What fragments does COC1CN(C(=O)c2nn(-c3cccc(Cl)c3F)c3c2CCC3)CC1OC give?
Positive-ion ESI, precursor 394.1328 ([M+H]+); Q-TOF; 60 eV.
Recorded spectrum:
big peaks: [169.010 263.039 [C13H9ClFN2O+]]
mid-size peaks: [156.002 186.067 [C10H8N3O+] 200.075 [C12H9FN2+] 207.013 [C10H5ClFN2+] 235.044 [C12H9ClFN2+] 261.024 [C13H7ClFN2O+]]
